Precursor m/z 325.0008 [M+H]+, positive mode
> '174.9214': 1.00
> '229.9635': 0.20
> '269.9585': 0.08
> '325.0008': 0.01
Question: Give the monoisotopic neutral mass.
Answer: 323.9932
Question: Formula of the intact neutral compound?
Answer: C13H13BrN2OS
Question: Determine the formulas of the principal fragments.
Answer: 229.9635 C8H9BrNS+, 174.9214 C5H4BrS+
Question: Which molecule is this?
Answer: 4-({1-[(5-bromothiophen-2-yl)methyl]azetidin-3-yl}oxy)pyridine
Question: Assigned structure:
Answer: Brc1ccc(CN2CC(Oc3ccncc3)C2)s1
Question: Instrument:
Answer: Orbitrap ID-X
Question: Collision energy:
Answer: 20% (normalized)
